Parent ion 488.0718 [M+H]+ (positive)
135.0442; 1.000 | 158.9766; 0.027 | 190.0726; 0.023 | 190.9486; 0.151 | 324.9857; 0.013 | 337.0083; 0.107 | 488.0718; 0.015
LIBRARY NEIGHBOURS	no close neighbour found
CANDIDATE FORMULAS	C13H17F3N7O6PS (-1.1 ppm), C13H21Cl2FN9O2PS (+1.6 ppm), C22H19Cl2N5O2S (+1.8 ppm), C28H10F5NO2 (+2.8 ppm), C19H25Cl2F2NO3S2 (+5.0 ppm); 227 CHNOPSFCl formulas within 5 ppm
FORMULA	C22H19Cl2N5O2S
PRECURSOR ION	C22H20Cl2N5O2S+
DIAGNOSTIC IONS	135.0442 = methylenedioxybenzyl or methoxybenzoyl
GROUPS	amide, methoxy, thioether, benzene ring, aryl chloride
SMILES	COc1ccc(C(=O)NCCc2nnc3ccc(SCc4ccc(Cl)cc4Cl)nn23)cc1
INSTRUMENT	Orbitrap ID-X
COLLISION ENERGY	NCE 30%
